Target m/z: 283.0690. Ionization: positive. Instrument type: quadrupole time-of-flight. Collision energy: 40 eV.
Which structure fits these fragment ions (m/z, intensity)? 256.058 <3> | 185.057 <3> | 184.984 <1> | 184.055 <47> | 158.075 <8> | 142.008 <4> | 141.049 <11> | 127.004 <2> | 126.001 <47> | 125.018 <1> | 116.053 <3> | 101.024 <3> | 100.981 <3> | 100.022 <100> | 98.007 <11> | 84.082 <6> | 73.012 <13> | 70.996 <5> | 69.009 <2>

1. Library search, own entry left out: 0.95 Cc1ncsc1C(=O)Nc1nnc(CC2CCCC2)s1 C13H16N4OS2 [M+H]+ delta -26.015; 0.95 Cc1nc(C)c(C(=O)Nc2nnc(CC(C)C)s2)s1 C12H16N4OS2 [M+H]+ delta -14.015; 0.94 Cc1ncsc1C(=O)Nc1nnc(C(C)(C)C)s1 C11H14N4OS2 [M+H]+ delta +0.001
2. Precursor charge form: [M+H]+
3. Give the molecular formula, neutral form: C11H14N4OS2
4. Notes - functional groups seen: amide, thiazole
5. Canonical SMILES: Cc1ncsc1C(=O)Nc1nnc(CC(C)C)s1
